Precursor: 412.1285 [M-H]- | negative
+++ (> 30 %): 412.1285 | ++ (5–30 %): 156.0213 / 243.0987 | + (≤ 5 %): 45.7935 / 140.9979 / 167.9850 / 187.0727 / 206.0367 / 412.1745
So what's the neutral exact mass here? 413.1367. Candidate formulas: C14H25F2N5O3S2 (-2.2 ppm), C19H20ClN7O2 (-2.2 ppm), C17H29Cl2NO6 (-3.4 ppm); 83 CHNOPSFCl formulas within 5 ppm. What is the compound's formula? C19H20ClN7O2. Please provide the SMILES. COc1ccc(Cl)cc1NC(=O)C1CCCN(c2cc(-n3cncn3)ncn2)C1. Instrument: Orbitrap ID-X. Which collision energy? NCE 20%.
